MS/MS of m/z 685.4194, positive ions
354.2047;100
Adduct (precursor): [2M+Na]+. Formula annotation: C20H29NO3. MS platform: Bruker timsTOF Pro 2. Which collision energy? 40 eV. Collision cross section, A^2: 254.1.
